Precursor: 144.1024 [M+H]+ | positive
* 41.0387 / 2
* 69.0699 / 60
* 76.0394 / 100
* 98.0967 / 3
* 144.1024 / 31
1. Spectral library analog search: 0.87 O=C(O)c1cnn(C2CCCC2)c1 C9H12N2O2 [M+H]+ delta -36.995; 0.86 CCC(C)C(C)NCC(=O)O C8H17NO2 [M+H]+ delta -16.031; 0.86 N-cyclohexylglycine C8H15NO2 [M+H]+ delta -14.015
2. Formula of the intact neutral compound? C7H13NO2
3. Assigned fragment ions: 76.0394 C2H6NO2+, 69.0699 C5H9+
4. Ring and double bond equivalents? 2
5. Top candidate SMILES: O=C(O)CNC1CCCC1
6. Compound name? 2-(cyclopentylamino)acetic acid
7. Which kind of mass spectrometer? Orbitrap ID-X
8. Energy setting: 20% (normalized)
